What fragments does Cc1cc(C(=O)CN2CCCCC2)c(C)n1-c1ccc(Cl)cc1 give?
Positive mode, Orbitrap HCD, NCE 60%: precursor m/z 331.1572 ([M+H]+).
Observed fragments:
55.0541 : 4; 70.0649 : 7; 98.0962 : 100; 218.0738 : 4
